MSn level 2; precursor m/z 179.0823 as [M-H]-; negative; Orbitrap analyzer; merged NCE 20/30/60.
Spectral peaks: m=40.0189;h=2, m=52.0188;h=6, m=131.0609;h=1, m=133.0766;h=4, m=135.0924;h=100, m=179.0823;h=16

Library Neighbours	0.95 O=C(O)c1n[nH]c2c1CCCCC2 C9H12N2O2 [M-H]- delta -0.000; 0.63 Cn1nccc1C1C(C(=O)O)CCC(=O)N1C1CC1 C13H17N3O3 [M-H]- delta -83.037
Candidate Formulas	C9H12N2O2 (-1.7 ppm), C4H13ClN6 (+3.1 ppm)
Formula	C9H12N2O2
Fragments	135.0924 C8H11N2-, 133.0766 C8H9N2-
Neutral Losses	CO2 (carbon dioxide) to 135.0924; CH2O2 (formic acid (or H2O + CO)) to 133.0766
Smiles	CC1CCc2[nH]nc(C(=O)O)c2C1
